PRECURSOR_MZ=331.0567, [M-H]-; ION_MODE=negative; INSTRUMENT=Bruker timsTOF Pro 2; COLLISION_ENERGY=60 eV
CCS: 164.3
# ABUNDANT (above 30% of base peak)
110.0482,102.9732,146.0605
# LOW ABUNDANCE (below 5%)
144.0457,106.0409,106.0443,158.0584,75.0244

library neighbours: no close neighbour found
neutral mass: 332.0642
candidate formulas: C13H14F2N2O4S (-0.8 ppm), C11H19F2O5PS (-5.8 ppm), C12H22Cl2O4S (+7.2 ppm), C11H11F3N6OS (-8.2 ppm), C13H15Cl2FN4O (+9.9 ppm); 100 CHNOPSFCl formulas within 10 ppm
formula: C13H14F2N2O4S
smiles: CCc1nnc(CS(=O)(=O)Cc2cccc(OC(F)F)c2)o1
name: 2-({[3-(difluoromethoxy)phenyl]methanesulfonyl}methyl)-5-ethyl-1,3,4-oxadiazole
